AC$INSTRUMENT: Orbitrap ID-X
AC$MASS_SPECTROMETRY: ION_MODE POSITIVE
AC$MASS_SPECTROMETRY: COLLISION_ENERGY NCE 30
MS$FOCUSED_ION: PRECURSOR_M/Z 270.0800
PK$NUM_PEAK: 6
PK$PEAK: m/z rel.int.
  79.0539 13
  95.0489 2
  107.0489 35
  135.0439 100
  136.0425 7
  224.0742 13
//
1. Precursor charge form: [M+H]+
2. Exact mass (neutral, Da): 269.0722
3. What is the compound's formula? C12H15NO4S
4. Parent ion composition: C12H16NO4S+
5. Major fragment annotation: 224.0742 C11H14NO2S+; 136.0425 C4H10NO2S+; 135.0439 C8H7O2+; 107.0489 C7H7O+; 79.0539 C6H7+
6. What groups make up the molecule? carboxylic acid; sulfone; tertiary amine; benzene ring
7. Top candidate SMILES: O=C(O)C(c1ccccc1)N1CCS(=O)(=O)CC1
